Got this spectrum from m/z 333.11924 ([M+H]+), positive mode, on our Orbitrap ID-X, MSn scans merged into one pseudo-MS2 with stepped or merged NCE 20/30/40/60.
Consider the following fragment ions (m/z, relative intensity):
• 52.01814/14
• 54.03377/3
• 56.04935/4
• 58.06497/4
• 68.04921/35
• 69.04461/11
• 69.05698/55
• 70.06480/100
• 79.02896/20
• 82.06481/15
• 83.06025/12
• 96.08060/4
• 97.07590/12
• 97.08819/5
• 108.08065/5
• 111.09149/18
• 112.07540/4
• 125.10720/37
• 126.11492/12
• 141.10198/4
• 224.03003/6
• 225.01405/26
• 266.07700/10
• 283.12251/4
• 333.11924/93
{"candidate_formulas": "C13H18F2N4O2S (+0.3 ppm), C16H17FN4OS (+3.8 ppm), C8H13F5N8O (-3.9 ppm); 34 CHNOPSFCl formulas within 5 ppm", "formula": "C13H18F2N4O2S", "diagnostic_ions": "70.06480 = pyrrolinium (proline/pyrrolidine immonium)", "rdbe": "6", "groups": "secondary amine; sulfonamide; pyrrolidine; pyrazole", "smiles": "O=S(=O)(c1ccn(C2CC2(F)F)n1)N(C1CC1)C1CCNC1"}
